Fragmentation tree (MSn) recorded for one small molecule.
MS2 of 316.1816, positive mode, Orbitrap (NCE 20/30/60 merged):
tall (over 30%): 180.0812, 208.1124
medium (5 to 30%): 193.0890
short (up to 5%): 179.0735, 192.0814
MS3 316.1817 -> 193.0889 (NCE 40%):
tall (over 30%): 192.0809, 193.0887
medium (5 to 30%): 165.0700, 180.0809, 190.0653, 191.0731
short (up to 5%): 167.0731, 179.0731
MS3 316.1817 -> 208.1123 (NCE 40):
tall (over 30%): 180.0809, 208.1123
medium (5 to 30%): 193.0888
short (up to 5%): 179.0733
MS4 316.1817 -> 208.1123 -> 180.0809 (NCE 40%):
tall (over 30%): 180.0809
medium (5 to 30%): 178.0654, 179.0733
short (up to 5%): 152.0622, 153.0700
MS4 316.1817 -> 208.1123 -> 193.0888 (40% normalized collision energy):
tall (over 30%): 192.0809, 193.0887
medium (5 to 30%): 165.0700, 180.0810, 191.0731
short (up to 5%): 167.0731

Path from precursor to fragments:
C21H22N3+ -(C7H11N2)-> C14H11N+
C21H22N3+ -(C6H8N2)-> C15H14N+ -(C2H4)-> C13H10N+
C21H22N3+ -(C6H8N2)-> C15H14N+ -(CH3)-> C14H11N+
Question: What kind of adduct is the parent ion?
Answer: [M+H]+
Question: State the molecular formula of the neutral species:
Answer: C21H21N3
Question: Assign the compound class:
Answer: Carbazoles
Question: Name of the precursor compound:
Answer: cmp-5
Question: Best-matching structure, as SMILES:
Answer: CCn1c2ccccc2c2cc(CNCc3ccccn3)ccc21
